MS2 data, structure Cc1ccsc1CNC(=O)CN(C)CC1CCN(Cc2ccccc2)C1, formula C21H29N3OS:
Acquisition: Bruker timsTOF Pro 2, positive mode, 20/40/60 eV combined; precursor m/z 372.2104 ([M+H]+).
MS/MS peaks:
91.0547 485
111.0268 546
172.1127 27
174.1281 211
372.2113 999
